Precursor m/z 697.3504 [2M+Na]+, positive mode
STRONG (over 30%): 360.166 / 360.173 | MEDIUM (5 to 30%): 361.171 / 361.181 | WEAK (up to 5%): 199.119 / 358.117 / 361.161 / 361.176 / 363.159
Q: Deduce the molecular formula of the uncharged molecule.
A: C20H23N3O2
Q: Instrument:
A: Bruker timsTOF Pro 2
Q: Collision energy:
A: 20/40/60 eV combined
Q: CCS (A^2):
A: 256.8
